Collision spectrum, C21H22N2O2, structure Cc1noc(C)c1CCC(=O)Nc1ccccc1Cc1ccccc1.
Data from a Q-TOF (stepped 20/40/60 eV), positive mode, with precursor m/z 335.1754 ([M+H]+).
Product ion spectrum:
(335.176, 0.939), (257.128, 0.055)
(220.112, 0.094), (184.113, 0.151)
(165.070, 0.043), (152.068, 0.120)
(132.045, 0.128), (110.060, 0.252)
(106.065, 0.128), (91.054, 1.000)
(77.038, 0.038), (68.049, 0.085)
CCS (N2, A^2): 174.8
